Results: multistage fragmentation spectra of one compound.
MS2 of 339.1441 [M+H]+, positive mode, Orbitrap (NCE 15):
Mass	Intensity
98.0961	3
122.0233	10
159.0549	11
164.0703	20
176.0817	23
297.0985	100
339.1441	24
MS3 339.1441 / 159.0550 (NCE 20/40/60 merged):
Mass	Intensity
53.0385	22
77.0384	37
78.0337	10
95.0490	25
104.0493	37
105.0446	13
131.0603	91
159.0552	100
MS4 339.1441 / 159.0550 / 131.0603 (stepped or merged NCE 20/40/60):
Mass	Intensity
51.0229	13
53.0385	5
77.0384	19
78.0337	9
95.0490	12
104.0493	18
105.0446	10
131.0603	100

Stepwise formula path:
C18H19N4O3+, minus C9H12N2O2 gives C9H7N2O+, minus CO gives C8H7N2+
Q: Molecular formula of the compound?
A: C18H18N4O3
Q: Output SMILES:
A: CC(C)Oc1ccc(C(=O)NCc2nccnc2-c2ccco2)cn1
